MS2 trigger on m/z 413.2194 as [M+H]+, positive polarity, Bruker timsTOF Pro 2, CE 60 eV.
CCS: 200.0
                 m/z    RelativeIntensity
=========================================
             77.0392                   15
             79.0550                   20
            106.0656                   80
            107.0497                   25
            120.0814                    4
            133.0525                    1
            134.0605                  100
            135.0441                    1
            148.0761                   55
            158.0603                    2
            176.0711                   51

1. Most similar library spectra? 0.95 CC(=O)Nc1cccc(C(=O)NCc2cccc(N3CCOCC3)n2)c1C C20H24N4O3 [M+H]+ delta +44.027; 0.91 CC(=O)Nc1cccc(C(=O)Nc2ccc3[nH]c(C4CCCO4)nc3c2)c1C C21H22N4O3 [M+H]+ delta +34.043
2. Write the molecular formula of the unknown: C22H28N4O4
3. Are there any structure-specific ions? 77.0392 = phenyl
4. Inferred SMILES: CC(=O)Nc1cccc(C(=O)N2CCCCC2c2nnc(C3CCOCC3)o2)c1C
5. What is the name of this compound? N-(2-methyl-3-{2-[5-(oxan-4-yl)-1,3,4-oxadiazol-2-yl]piperidine-1-carbonyl}phenyl)acetamide
